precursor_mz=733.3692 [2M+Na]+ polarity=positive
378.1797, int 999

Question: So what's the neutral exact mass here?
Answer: 355.1896
Question: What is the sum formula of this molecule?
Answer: C20H25N3O3
Question: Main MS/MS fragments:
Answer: 378.1797 C20H25N3NaO3+
Question: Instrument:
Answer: Bruker timsTOF Pro 2
Question: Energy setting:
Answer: 20 eV
Question: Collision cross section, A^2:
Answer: 264.9
